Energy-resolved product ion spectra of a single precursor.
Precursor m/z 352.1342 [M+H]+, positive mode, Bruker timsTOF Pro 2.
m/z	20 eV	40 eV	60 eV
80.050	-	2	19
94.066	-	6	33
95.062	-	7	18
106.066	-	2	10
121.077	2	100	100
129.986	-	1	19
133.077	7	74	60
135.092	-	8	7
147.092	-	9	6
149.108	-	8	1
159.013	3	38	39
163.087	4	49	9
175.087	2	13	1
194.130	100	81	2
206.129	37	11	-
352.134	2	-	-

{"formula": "C16H19ClFN5O", "smiles": "n1cc(Cl)cc(F)c1NCC1CCC(=O)N(C)C1c1cnn(C)c1"}
